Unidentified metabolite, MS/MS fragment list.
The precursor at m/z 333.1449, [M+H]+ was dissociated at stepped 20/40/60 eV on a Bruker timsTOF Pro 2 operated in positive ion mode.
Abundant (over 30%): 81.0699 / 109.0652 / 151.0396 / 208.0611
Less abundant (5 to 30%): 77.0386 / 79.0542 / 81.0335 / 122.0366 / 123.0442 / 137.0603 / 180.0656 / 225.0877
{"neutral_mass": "332.1372", "precursor_ion": "C17H21N2O5+", "fragments": "225.0877 C10H13N2O4+; 208.0611 C10H10NO4+; 180.0656 C9H10NO3+; 151.0396 C8H7O3+; 123.0442 C7H7O2+; 109.0652 C7H9O+; 81.0699 C6H9+; 79.0542 C6H7+", "formula": "C17H20N2O5", "rdbe": "9", "smiles": "COc1cc(C(=O)NC(C)Cc2ccco2)ccc1OCC(N)=O"}
